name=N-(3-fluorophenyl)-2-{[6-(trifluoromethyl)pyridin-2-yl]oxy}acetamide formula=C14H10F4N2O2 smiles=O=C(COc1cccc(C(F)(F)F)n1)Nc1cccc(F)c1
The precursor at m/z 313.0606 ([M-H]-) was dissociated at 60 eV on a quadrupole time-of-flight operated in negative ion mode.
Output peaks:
big peaks (>30%): 162.0171 [C6H3F3NO-]. mid-size peaks (5-30%): 92.0134 [C5H2NO-]	68.9951 [CF3-]. small peaks (<5%): 115.0007.
CCS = 177.2
